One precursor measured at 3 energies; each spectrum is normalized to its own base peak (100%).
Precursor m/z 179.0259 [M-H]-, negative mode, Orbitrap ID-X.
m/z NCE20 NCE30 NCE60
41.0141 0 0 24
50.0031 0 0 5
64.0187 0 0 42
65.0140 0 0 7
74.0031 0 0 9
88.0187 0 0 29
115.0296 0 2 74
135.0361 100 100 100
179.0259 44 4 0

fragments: 135.0361 C7H4FN2-; 115.0296 C7H3N2-
formula: C8H5FN2O2
smiles: O=C(O)c1cc(F)cc2[nH]cnc12
